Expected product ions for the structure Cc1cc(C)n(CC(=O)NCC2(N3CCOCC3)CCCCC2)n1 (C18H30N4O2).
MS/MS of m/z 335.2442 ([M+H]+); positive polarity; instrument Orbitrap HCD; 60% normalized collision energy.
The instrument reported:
high [>30%]	109.0759 / 95.0854
mid [5-30%]	154.0975 / 97.0759 / 93.0697 / 88.0755 / 84.0809 / 67.0541
